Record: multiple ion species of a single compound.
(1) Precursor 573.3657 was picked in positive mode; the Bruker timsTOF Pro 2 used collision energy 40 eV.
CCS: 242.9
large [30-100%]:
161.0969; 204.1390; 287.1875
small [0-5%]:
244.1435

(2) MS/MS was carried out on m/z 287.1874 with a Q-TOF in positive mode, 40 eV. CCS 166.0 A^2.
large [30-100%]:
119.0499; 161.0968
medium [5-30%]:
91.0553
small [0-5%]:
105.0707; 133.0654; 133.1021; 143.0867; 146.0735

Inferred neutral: 286.1792 from 573.3657 as [2M+H]+, 286.1801 from 287.1874 as [M+H]+
{"formula": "C16H22N4O", "fragments": "from the [2M+H]+ precursor, 287.1875 C16H23N4O+, 204.1390 C13H18NO+, 161.0969 C11H13O+", "smiles": "CN(Cc1cccc2c1OC(C)(C)C2)Cc1nncn1C"}
